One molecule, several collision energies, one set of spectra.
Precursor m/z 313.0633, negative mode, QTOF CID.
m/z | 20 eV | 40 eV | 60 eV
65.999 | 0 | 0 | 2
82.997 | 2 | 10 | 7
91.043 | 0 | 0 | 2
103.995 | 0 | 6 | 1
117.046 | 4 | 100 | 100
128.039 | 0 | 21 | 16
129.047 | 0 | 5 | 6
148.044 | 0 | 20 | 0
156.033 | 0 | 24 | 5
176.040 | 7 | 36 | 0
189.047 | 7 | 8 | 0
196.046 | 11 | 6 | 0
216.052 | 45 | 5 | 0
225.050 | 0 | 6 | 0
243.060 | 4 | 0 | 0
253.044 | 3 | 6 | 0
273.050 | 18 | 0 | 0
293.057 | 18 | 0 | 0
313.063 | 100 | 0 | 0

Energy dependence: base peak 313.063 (C14H12F3N2OS-) at low CE -> 117.046 (C7H5N2-) at high CE.
adduct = [M-H]-
fragments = 293.057 C14H11F2N2OS-, 273.050 C14H10FN2OS-, 216.052 C9H7F3N2O-, 196.046 C9H6F2N2O-, 176.040 C9H5FN2O-, 128.039 C8H4N2-, 117.046 C7H5N2-
formula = C14H13F3N2OS
smiles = c1ccsc1CNc1ccc(C(=O)NCC(F)(F)F)cc1
